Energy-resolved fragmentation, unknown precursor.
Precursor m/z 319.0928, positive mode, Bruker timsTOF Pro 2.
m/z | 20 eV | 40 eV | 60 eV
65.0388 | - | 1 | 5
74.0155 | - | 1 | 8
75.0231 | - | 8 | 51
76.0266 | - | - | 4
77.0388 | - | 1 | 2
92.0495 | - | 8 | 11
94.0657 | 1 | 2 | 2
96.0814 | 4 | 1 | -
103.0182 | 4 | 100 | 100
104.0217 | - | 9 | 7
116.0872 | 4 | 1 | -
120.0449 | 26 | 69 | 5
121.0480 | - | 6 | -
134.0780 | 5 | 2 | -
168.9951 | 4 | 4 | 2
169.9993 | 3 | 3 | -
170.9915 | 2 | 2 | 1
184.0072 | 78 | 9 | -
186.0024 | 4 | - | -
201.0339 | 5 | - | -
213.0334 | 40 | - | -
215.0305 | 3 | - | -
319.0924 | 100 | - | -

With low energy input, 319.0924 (C13H17F2N2O3S+) is the prominent product ion; with high energy input, 103.0182 (C7H3O+) is.
ADDUCT	[M+H]+
FORMULA	C13H16F2N2O3S
SMILES	C(F)(F)CC1(C)CN(S(=O)(=O)c2ccc(C(N)=O)cc2)C1
NAME	4-{[3-(2,2-difluoroethyl)-3-methylazetidin-1-yl]sulfonyl}benzamide
